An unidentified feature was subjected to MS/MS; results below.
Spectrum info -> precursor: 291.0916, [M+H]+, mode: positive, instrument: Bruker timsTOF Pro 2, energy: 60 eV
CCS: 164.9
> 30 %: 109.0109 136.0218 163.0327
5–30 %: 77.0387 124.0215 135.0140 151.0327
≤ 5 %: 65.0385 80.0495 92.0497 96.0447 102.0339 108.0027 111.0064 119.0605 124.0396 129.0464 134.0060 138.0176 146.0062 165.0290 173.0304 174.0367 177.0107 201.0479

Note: [M+H]+ assumed; M = 291.0916 - 1.0073 = 290.0843 Da.
Mass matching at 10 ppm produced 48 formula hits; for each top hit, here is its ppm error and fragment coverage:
C10H15FN4O3S -2.0 ppm, 97%
C13H14N4O2S +2.0 ppm, 96%
C11H19N2O3PS -3.7 ppm, 93%
C12H19ClN2O2S -4.3 ppm, 73%
C8H15ClN8S +4.9 ppm, 91%
Fragment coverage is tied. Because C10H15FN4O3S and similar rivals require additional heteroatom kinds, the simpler C13H14N4O2S is chosen (+2.0 ppm; RDBE 9).
Which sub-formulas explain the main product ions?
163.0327 C8H7N2S+, loss of C5H8N2O2
151.0327 C7H7N2S+, loss of C6H8N2O2
136.0218 C7H6NS+, loss of C6H9N3O2
135.0140 C7H5NS+, loss of C6H10N3O2
134.0060 C7H4NS+, loss of C6H11N3O2
92.0497 C6H6N+, loss of C7H9N3O2S
77.0387 C6H5+, loss of C7H10N4O2S; phenyl
Candidate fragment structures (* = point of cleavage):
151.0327 *N(*)c1nc2ccccc2s1
136.0218 *c1nc2ccccc2s1
135.0140 *c1nc2ccccc2s1
134.0060 *c1nc2ccccc2s1
Answer: C13H14N4O2S, NC(=O)C1CN(c2nc3ccccc3s2)CC1C(N)=O
